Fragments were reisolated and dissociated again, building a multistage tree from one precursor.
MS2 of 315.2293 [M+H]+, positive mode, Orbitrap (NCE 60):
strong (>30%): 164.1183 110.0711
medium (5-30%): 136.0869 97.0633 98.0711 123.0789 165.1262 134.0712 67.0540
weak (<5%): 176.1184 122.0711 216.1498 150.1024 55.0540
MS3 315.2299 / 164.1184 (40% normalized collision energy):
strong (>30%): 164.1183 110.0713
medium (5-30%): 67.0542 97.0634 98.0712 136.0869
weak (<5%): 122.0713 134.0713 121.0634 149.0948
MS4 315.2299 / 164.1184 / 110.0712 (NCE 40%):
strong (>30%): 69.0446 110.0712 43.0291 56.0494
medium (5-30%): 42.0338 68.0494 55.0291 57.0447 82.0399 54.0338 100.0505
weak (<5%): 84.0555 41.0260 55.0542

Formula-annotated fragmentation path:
C17H27N6+, minus C8H13N3 gives C9H14N3+, minus C4H6 gives C5H8N3+
Question: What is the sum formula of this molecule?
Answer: C17H26N6
Question: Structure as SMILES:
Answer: CC(C)Cc1cc(N2CCC(Cc3nncn3C)CC2)ncn1
